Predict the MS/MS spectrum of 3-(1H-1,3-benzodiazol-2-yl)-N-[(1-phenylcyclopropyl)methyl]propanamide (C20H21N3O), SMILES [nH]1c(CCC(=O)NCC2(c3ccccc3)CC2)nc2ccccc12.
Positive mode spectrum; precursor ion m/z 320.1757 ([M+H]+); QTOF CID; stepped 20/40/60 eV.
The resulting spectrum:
#m/z (Th)	Relative intensity [%]	Ion
173.072	100	C10H9N2O+
320.176	61	C20H22N3O+
145.077	15	C9H9N2+
103.055	14	C8H7+
91.055	13	C7H7+
104.052	4
116.062	4	C9H8+
77.039	3	C6H5+
129.070	3	C10H9+
148.113	2	C10H14N+
92.050	2	C6H6N+
CCS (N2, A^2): 178.9
